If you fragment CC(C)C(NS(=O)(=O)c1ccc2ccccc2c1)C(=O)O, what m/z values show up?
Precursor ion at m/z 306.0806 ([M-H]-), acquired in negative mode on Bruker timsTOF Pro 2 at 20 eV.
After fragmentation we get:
ABUNDANT [30-100%] | 191.017 [C10H7O2S-]	206.029 [C10H8NO2S-]	306.081 [C15H16NO4S-]
LESS ABUNDANT [5-30%] | 127.056 [C10H7-]
Collision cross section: 170.7
